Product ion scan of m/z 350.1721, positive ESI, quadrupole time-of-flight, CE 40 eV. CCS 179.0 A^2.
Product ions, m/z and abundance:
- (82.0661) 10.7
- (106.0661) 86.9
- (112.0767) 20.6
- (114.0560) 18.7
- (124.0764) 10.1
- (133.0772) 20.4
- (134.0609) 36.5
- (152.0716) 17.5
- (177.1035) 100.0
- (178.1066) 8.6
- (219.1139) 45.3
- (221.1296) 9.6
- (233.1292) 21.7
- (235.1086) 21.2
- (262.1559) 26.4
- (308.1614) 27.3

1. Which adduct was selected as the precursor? [M+H]+
2. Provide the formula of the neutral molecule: C17H23N3O5
3. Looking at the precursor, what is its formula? C17H24N3O5+
4. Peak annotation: 219.1139 C12H15N2O2+; 177.1035 C10H13N2O+; 106.0661 C7H8N+
5. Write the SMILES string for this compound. CCc1ccnc(C(=O)N2CCOC(CN(CC(=O)O)C(C)=O)C2)c1
